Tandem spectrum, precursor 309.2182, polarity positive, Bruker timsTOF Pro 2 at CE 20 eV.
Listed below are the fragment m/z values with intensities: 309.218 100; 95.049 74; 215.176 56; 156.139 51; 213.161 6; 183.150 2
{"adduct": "[M+H]+", "formula": "C17H28N2O3", "groups": "amide; alcohol; tertiary amine; pyrrolidine; furan", "smiles": "CCCC1(CO)CCN(CC(=O)N(C)Cc2ccc(C)o2)C1"}
